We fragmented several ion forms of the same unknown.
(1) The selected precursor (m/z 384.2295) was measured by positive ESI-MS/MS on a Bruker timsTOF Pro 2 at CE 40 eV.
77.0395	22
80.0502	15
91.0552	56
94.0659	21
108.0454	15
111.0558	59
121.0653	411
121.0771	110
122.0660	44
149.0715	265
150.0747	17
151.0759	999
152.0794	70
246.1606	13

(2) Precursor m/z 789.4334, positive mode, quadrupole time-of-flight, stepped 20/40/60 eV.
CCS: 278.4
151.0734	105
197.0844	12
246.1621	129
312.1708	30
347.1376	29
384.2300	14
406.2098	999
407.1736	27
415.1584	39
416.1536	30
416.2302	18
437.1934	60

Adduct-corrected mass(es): 383.2222 from 384.2295 as [M+H]+; 383.2221 from 789.4334 as [2M+Na]+.
Predicted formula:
C22H29N3O3
Fragment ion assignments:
from the [2M+Na]+ precursor, 406.2098 C22H29N3NaO3+; 246.1621 C14H20N3O+
Proposed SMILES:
COc1ccc(CN(CC2CCC2)C(=O)C2CC2c2cnn(C)c2)c(OC)c1
